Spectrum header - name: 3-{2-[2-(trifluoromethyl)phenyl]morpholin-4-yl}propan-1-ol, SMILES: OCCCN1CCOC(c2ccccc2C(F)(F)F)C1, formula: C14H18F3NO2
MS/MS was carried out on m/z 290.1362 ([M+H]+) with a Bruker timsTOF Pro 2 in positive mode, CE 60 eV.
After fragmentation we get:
128.050:59 130.066:17 133.045:100 148.056:70 151.036:14 153.052:20 180.063:18 198.053:11
Ion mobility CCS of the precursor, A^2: 158.6
